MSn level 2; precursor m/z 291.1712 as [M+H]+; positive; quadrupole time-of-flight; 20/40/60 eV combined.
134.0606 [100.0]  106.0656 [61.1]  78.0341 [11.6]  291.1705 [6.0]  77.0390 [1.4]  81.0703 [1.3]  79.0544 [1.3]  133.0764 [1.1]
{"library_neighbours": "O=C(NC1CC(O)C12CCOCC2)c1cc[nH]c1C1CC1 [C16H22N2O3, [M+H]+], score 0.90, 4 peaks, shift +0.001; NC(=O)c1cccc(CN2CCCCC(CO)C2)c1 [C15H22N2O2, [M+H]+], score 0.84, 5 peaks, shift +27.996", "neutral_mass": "290.1630", "candidate_formulas": "C13H23FN2O4 (-0.9 ppm), C14H27O4P (-2.7 ppm), C16H22N2O3 (+3.0 ppm), C10H23N6O2P (+6.6 ppm), C11H20F2N6O (-9.5 ppm); 15 CHNOPSFCl formulas within 10 ppm", "formula": "C16H22N2O3", "precursor_ion": "C16H23N2O3+", "groups": "ester; amide; methoxy; pyridine", "smiles": "COC(=O)C1(NC(=O)CCc2ccccn2)CCCCC1"}
